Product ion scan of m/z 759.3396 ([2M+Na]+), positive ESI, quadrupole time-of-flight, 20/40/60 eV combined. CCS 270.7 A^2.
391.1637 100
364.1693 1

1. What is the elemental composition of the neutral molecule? C21H24N2O4
2. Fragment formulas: 391.1637 C21H24N2NaO4+
